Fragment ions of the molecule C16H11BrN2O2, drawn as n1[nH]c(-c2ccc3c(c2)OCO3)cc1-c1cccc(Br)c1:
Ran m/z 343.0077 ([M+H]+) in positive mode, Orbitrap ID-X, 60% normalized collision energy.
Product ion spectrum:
BEGIN PEAKS
103.0415 : 3
104.0494 : 7
132.0444 : 3
135.0441 : 6
152.0622 : 12
176.0627 : 3
177.0703 : 9
178.0781 : 100
179.0732 : 3
181.9603 : 5
205.0764 : 6
206.0844 : 9
207.0920 : 3
234.0796 : 5
256.9968 : 11
263.0823 : 18
264.0903 : 24
285.0033 : 56
312.9983 : 4
END PEAKS
